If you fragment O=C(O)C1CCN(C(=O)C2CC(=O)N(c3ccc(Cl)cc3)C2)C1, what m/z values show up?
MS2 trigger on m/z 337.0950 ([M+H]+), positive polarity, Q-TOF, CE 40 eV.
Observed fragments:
strong (>30%): 140.027 [C7H7ClN+]
medium (5-30%): 170.081 [C8H12NO3+] 198.077 [C9H12NO4+]
weak (<5%): 77.040 [C6H5+] 98.061 [C5H8NO+] 116.071 [C5H10NO2+] 152.069 [C8H10NO2+] 194.039
CCS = 177.8
